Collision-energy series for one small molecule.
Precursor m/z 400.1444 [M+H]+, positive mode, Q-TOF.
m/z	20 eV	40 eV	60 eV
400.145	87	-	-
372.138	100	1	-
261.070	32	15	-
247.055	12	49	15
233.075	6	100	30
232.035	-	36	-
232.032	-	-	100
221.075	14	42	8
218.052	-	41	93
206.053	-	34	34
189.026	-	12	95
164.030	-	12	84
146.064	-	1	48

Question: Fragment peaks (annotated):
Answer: 247.055 C12H11N2O2S+; 232.032 C9H6N5OS+; 221.075 C11H13N2OS+; 218.052 C9H8N5S+
Question: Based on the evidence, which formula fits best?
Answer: C19H21N5O3S
Question: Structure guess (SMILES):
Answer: COc1ccc(C)cc1-c1csc(NC(=O)c2cn(CC3(C)COC3)nn2)n1
